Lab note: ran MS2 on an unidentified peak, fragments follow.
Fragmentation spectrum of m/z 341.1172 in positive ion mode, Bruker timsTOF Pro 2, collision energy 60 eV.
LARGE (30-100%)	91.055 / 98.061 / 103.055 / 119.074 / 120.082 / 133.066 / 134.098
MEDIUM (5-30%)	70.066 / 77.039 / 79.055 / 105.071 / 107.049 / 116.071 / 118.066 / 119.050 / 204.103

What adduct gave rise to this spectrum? [M+H]+. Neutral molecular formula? C15H20N2O5S. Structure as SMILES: CNS(=O)(=O)c1ccc(CCC(=O)N2CCC(C(=O)O)C2)cc1.
